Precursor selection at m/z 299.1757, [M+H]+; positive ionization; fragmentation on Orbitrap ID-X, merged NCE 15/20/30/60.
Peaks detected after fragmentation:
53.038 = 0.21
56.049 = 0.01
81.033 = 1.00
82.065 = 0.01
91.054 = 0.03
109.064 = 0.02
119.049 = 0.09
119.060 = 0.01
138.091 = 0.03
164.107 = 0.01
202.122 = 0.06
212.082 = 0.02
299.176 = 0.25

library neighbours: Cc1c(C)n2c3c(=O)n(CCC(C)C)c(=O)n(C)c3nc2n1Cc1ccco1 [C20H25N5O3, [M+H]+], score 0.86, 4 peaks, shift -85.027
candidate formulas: C18H22N2O2 (+1.0 ppm), C13H25F3N2S (-2.1 ppm), C12H28Cl2N4 (-2.3 ppm), C15H26ClF3 (+3.1 ppm), C10H26N4O4S (+3.2 ppm); 12 CHNOPSFCl formulas within 5 ppm
formula: C18H22N2O2
smiles: Cc1ccc(C(=O)N2CCC(NCc3ccco3)CC2)cc1
